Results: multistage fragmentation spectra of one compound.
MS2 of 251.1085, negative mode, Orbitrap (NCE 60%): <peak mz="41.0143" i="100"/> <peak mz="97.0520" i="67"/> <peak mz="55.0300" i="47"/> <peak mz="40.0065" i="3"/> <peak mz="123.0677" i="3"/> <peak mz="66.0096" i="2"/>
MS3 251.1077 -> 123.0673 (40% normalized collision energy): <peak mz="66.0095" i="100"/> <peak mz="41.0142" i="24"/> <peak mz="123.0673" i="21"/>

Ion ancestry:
C10H15N6S- -(C5H8N2S)-> C5H7N4-
Question: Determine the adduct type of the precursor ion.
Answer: [M-H]-
Question: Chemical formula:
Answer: C10H16N6S
Question: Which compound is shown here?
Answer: cimetidine
Question: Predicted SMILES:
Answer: CN=C(NC#N)NCCSCc1nc[nH]c1C
